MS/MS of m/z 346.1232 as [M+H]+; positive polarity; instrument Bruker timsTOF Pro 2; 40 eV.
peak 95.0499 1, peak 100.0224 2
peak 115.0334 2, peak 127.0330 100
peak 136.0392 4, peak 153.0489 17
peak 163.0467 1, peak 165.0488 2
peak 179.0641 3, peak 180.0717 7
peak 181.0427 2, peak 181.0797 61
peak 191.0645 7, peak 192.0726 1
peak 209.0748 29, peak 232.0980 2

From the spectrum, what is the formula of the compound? C17H19N3O3S
Give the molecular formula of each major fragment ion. 209.0748 C10H13N2OS+; 181.0797 C9H13N2S+; 127.0330 C5H7N2S+
Which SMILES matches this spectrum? Cc1cnc(N2CCC(C(=O)Nc3ccc4c(c3)OCO4)CC2)s1
